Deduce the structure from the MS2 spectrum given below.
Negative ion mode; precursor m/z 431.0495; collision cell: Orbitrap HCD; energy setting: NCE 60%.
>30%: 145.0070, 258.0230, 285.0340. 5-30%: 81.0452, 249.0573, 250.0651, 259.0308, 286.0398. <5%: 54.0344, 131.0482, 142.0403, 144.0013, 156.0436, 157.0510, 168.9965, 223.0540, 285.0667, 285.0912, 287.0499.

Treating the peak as [M-H]- leaves a neutral of 431.0495 + 1.0073 = 432.0568 Da.
Elemental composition C18H14ClFN6O2S (-0.9 ppm, RDBE 14), picked from 174 formulas within 5 ppm.
Fragment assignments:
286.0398 C12H8N5O2S-, loss of C6H5ClFN
81.0452 C4H5N2-, loss of C14H8ClFN4O2S
Substructures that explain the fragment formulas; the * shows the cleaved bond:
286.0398 *c1nc2ccccc2nc1NS(=O)(=O)c1cnn(C)c1
81.0452 *c1cnn(C)c1
In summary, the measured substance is Cn1cc(S(=O)(=O)Nc2nc3ccccc3nc2Nc2ccc(F)c(Cl)c2)cn1, of composition C18H14ClFN6O2S.
